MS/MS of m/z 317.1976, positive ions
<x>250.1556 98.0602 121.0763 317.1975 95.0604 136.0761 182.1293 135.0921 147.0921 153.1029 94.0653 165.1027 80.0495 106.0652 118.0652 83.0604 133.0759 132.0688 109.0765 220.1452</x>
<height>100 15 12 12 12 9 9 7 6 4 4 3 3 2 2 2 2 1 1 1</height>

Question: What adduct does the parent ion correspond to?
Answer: [M+H]+
Question: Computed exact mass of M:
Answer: 316.1899
Question: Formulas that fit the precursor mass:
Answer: C17H24N4O2 (+1.3 ppm), C15H29N2O3P (-4.0 ppm), C16H29ClN2O2 (-4.5 ppm), C17H29FO2S (+9.8 ppm); 19 CHNOPSFCl formulas within 10 ppm
Question: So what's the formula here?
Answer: C17H24N4O2
Question: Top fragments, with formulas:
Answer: 250.1556 C13H20N3O2+, 136.0761 C8H10NO+, 121.0763 C7H9N2+, 98.0602 C5H8NO+, 95.0604 C5H7N2+
Question: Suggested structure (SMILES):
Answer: Cn1cc(C2CN(C(=O)CCCn3cccc3)CC2CO)cn1
Question: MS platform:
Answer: Bruker timsTOF Pro 2
Question: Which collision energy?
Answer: 20/40/60 eV combined
Question: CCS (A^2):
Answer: 176.1
